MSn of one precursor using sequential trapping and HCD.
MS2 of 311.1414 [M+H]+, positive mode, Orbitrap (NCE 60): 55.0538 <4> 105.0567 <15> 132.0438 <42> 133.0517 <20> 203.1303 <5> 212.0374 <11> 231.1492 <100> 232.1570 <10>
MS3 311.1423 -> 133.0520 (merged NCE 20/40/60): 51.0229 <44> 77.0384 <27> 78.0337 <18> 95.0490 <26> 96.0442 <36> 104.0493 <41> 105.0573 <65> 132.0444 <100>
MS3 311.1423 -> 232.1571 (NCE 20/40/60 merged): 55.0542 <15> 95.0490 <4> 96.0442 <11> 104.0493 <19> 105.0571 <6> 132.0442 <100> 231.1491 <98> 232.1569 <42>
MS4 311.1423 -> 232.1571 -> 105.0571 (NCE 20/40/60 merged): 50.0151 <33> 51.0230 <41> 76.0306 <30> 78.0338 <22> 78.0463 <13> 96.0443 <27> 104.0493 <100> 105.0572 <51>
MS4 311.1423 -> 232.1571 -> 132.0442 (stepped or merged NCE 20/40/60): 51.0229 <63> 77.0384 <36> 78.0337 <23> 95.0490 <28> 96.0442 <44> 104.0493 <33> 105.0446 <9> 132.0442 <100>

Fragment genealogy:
C15H23N2O3S+ -(C7H16NO2S)-> C8H7NO+
C15H23N2O3S+ -(CH3O2S)-> C14H20N2O+ -(C7H13NO)-> C7H7N+
C15H23N2O3S+ -(CH3O2S)-> C14H20N2O+ -(C6H14N)-> C8H6NO+
1. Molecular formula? C15H22N2O3S
2. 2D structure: CN(c1ccc(C(=O)N2CCCCCC2)cc1)S(C)(=O)=O
